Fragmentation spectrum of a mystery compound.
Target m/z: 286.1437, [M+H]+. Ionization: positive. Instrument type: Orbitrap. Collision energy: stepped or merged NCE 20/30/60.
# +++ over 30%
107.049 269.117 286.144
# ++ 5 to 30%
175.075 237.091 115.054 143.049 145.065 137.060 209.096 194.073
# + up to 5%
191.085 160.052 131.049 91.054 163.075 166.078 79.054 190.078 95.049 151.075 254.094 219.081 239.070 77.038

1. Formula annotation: C17H19NO3
2. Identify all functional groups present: phenol; methoxy; secondary amine; benzene ring
3. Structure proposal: COc1cc2c(cc1O)C(Cc1ccc(O)cc1)NCC2
4. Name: Coclaurine
